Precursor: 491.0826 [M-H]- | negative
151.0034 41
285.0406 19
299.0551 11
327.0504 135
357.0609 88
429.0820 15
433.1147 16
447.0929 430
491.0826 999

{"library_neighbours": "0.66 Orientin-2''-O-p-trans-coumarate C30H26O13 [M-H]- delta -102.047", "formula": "C22H20O13", "fragments": "447.0929 C21H19O11-; 357.0609 C18H13O8-; 327.0504 C17H11O7-; 151.0034 C7H3O4-", "name": "Carminic acid", "smiles": "Cc1c(C(=O)O)c(O)cc2c1C(=O)c1c(O)c(C3OC(CO)C(O)C(O)C3O)c(O)c(O)c1C2=O", "instrument": "Orbitrap ID-X", "collision_energy": "20% (normalized)"}
